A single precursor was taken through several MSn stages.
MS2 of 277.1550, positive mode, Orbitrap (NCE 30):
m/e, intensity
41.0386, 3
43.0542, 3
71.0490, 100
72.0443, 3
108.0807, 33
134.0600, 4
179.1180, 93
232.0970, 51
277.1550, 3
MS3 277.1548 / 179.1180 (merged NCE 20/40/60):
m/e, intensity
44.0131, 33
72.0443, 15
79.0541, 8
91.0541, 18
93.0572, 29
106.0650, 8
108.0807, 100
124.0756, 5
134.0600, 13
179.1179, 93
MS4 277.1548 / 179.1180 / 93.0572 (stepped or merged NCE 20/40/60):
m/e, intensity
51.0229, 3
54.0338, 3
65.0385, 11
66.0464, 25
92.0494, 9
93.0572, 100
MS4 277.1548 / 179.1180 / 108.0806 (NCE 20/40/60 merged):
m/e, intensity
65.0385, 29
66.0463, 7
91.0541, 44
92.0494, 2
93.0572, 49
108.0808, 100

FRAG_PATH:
C15H21N2O3+, minus C5H6O2 gives C10H15N2O+, minus C3H5NO gives C7H10N+
1. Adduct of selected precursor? [M+H]+
2. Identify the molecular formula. C15H20N2O3
3. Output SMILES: N(C(=O)C1CCCO1)c1cc(C(=O)NCC)ccc1C
